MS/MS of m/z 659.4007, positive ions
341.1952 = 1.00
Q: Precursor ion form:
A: [2M+Na]+
Q: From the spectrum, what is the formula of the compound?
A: C17H26N4O2
Q: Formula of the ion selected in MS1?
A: C34H52N8NaO4+
Q: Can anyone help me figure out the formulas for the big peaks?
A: 341.1952 C17H26N4NaO2+
Q: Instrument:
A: Bruker timsTOF Pro 2
Q: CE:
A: 40 eV
Q: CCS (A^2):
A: 261.0
